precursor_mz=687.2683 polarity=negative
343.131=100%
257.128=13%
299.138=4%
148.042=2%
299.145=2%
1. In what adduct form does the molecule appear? [2M-H]-
2. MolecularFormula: C18H20N2O5
3. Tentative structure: O=C1COc2cc(C(=O)N3C(C(=O)O)CC4CCCCC43)ccc2N1
4. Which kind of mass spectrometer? Bruker timsTOF Pro 2
5. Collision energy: 40 eV
6. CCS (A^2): 251.3
